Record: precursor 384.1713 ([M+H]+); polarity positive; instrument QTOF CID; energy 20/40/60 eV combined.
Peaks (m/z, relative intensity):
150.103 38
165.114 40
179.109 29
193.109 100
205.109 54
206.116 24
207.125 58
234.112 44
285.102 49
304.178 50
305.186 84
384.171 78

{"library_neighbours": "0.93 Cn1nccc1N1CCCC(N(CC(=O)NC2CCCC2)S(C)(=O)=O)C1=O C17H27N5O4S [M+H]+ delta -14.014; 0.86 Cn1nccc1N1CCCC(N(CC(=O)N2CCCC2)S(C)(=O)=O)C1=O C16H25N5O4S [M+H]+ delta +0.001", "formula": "C16H25N5O4S", "precursor_ion": "C16H26N5O4S+", "fragments": "305.186 C15H23N5O2+; 207.125 C10H15N4O+; 193.109 C9H13N4O+", "groups": "amide, lactam, sulfonamide, pyrazole", "smiles": "Cn1nccc1N1CCCC(N(CC(=O)NCC2CC2)S(C)(=O)=O)C1=O", "name": "N-(cyclopropylmethyl)-2-{N-[1-(1-methyl-1H-pyrazol-5-yl)-2-oxopiperidin-3-yl]methanesulfonamido}acetamide"}
